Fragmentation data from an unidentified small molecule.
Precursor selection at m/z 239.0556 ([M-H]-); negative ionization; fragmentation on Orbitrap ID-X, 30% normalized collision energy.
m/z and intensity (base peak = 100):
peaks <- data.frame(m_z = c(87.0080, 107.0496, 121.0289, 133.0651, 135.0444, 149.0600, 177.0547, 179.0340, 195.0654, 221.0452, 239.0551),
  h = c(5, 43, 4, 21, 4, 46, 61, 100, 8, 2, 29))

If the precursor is [M-H]-, then M = 239.0556 + 1.0073 = 240.0629 Da.
Only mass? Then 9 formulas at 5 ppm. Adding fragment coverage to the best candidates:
C9H14F2O3S -1.2 ppm, 74%
C6H13ClN4O4 +1.4 ppm, 37%
C11H12O6 -2.1 ppm, 99%
C7H8F4N4O -2.3 ppm, 15%
C12H13FO2S +3.5 ppm, 40%
Final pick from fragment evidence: C11H12O6, at -2.1 ppm, RDBE 6.
What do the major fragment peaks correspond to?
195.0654 C10H11O4-, loss of carbon dioxide (CO2)
179.0340 C9H7O4-, loss of acetic acid (C2H4O2)
177.0547 C10H9O3-, loss of CH2O3
149.0600 C9H9O2-, loss of C2H2O4
135.0444 C8H7O2-, loss of C3H4O4
133.0651 C9H9O-, loss of C2H2O5
107.0496 C7H7O-, loss of C4H4O5
87.0080 C3H3O3-, loss of C8H8O3
Compound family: Phenylpropanoids and polyketides > Phenylpropanoic acids
Exam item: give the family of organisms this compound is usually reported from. Fabaceae
Which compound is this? Eucomic acid, C11H12O6, SMILES O=C(O)CC(O)(Cc1ccc(O)cc1)C(=O)O.
